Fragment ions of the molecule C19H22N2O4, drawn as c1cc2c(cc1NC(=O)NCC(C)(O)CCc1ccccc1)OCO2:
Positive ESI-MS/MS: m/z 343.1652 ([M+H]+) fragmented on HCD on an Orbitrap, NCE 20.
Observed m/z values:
145.101 | 62
162.127 | 63
181.061 | 37
325.154 | 100
